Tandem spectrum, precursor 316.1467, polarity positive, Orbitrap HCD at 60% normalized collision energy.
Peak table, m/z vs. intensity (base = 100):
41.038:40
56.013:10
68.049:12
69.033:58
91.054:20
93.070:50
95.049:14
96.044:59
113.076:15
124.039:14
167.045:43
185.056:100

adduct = [M+H]+
neutral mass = 315.1394
formula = C14H19F2N3O3
fragments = 96.044 C5H6NO+, 93.070 C7H9+, 69.033 C4H5O+
groups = imide; urea; pyrrolidine
smiles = O=C1NC(=O)C2CN(C(=O)NCC3CCCCC3(F)F)CC12
